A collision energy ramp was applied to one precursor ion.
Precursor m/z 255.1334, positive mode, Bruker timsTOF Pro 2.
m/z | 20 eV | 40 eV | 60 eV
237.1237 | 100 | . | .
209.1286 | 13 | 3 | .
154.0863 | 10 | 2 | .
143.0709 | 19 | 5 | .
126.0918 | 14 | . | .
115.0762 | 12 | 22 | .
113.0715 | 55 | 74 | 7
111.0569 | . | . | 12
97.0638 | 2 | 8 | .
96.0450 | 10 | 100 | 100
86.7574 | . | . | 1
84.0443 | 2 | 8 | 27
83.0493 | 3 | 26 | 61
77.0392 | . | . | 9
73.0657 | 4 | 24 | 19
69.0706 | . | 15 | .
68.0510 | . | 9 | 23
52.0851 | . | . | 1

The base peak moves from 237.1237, C12H17N2O3+, at the lowest energy to 96.0450, C5H6NO+, at the highest.
{"adduct": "[M+H]+", "fragments": "237.1237 C12H17N2O3+, 209.1286 C11H17N2O2+, 154.0863 C8H12NO2+, 143.0709 C7H11O3+, 126.0918 C7H12NO+, 115.0762 C6H11O2+, 113.0715 C5H9N2O+, 111.0569 C5H7N2O+", "formula": "C12H18N2O4", "smiles": "Cc1conc1CNC(=O)CC(C)(C)CC(=O)O", "name": "3,3-dimethyl-4-{[(4-methyl-1,2-oxazol-3-yl)methyl]carbamoyl}butanoic acid"}
